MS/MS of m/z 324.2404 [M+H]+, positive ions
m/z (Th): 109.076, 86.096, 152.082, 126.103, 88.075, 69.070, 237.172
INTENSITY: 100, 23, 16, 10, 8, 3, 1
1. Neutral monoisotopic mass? 323.2321
2. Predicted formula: C16H29N5O2
3. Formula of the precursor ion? C16H30N5O2+
4. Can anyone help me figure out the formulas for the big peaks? 152.082 C7H10N3O+, 109.076 C6H9N2+, 86.096 C5H12N+
5. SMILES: CCC(C)(CNC(=O)NCCc1cnn(C)c1)N1CCOCC1
6. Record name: 3-[2-(1-methyl-1H-pyrazol-4-yl)ethyl]-1-[2-methyl-2-(morpholin-4-yl)butyl]urea
7. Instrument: Bruker timsTOF Pro 2
8. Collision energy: 40 eV
9. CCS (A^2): 171.4
